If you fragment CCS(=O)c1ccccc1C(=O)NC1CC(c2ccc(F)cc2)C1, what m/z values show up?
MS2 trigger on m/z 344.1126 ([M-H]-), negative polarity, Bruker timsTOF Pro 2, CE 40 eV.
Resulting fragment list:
MINOR (<5%): m/z 77.039; 134.007; 175.010; 280.060
MODERATE (5-30%): m/z 96.004; 108.004; 119.050; 144.045; 148.994; 152.017; 162.001; 189.026; 283.048
MAJOR (>30%): m/z 123.998; 146.061; 148.022; 150.001; 176.018; 193.020; 298.074
Ion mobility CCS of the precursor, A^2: 186.2
